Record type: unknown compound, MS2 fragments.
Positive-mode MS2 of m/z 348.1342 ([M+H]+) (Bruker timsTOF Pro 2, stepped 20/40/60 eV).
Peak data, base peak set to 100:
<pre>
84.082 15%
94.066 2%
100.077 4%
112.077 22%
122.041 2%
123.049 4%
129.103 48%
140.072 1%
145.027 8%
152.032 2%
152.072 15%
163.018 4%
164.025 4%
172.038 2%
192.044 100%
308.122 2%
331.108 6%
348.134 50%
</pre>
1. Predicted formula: C15H17F4N3O2
2. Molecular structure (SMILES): NC(=O)C1CCCN(C(=O)CNc2ccc(F)c(C(F)(F)F)c2)C1
